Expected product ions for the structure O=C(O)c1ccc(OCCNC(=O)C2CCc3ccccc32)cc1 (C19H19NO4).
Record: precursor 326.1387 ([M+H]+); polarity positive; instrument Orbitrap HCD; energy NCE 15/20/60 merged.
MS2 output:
117.0697 = 100; 182.0811 = 29; 188.1070 = 26; 164.0706 = 24; 121.0282 = 18; 115.0541 = 12
326.1389 = 12; 44.0494 = 7; 72.0441 = 4; 91.0540 = 3
